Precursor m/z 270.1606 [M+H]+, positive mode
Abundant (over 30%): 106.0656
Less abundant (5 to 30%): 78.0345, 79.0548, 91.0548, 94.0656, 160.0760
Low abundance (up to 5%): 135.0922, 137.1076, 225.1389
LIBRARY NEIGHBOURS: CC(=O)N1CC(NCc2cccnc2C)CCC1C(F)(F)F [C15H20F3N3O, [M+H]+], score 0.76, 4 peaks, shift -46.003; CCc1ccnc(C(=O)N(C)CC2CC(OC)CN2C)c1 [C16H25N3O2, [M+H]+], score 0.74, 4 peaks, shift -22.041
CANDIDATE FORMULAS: C8H21ClFN7 (+0.8 ppm), C16H19N3O (+1.9 ppm), C14H24NO2P (-4.2 ppm), C11H19F4N3 (+6.7 ppm); 11 CHNOPSFCl formulas within 10 ppm
FORMULA: C16H19N3O
FRAGMENTS: 160.0760 C10H10NO+; 106.0656 C7H8N+; 94.0656 C6H8N+; 91.0548 C7H7+; 79.0548 C6H7+; 78.0345 C5H4N+
SMILES: C(Cc1ccccn1)N(C)C(=O)C(N)c1ccccc1
INSTRUMENT: Bruker timsTOF Pro 2
COLLISION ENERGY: 40 eV
CCS: 163.4
